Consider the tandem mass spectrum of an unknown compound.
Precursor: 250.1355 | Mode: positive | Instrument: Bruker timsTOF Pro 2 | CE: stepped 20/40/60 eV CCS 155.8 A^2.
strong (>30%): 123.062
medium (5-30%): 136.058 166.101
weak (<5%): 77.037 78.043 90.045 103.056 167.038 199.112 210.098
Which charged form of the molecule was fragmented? [M+H]+
Q: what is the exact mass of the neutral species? 249.1277
Elemental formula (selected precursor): C13H17FN3O+
Give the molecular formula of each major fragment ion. 136.058 C8H7FN+; 123.062 C8H8F+
The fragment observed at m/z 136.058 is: C8H7FN+
Seeing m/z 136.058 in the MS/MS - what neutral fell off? C5H10N2O
What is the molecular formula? C13H16FN3O
From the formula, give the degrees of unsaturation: 7
functional_groups: tertiary amine; benzene ring; aryl fluoride
Elucidated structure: Cc1nnc(CN(C)Cc2cc(F)ccc2C)o1
